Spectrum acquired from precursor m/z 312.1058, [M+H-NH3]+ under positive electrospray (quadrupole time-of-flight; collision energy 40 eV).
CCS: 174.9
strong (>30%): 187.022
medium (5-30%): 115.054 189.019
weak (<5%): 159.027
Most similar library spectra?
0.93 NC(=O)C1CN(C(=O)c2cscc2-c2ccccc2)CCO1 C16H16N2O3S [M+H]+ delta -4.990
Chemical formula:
C18H20N2O2S
Q: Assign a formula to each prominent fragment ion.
187.022 C11H7OS+, 159.027 C10H7S+
Translate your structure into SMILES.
NC(=O)CN(C(=O)c1cc(-c2ccccc2)cs1)C1CCCC1
